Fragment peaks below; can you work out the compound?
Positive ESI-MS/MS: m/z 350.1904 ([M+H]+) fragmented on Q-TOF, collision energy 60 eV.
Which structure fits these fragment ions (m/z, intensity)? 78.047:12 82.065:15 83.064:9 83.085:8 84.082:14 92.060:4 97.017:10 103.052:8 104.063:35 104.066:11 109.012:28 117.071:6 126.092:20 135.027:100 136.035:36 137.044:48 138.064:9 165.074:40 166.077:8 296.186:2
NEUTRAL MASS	349.1824
FRAGMENTS	165.074 C10H13S+, 137.044 C8H9S+, 136.035 C8H8S+, 135.027 C8H7S+, 104.063 C8H8+
DIAGNOSTIC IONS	84.082 = tetrahydropyridinium (piperidine type)
FORMULA	C18H27N3O2S
RDBE	7
GROUPS	amide, urea, thioether, benzene ring, piperidine
SMILES	CCSc1ccc(C(C)NC(=O)N2CCC(CC(N)=O)CC2)cc1
